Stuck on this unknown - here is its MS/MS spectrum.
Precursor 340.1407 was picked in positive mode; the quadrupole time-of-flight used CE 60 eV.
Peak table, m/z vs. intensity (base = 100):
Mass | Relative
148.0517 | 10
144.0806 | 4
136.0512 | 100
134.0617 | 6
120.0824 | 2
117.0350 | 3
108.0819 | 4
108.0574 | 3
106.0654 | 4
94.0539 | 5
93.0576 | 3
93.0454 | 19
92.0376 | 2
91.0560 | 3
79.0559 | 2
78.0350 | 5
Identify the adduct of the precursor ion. [M+H]+. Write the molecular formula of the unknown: C17H17N5O3. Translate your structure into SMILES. Cc1cc(C(N)=O)ccc1NC(=O)CCn1nc2ccccn2c1=O.
